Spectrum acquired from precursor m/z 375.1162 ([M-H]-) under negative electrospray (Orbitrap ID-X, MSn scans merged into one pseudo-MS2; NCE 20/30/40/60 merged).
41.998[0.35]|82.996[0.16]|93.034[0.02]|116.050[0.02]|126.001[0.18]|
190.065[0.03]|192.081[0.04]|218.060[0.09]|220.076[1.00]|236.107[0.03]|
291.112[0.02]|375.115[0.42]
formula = C22H20N2O2S
diagnostic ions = 41.998 = cyanate
groups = amide; methoxy; benzene ring; indole; thiophene
smiles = COc1ccc(C(CNC(=O)c2cccs2)c2c[nH]c3ccccc23)cc1
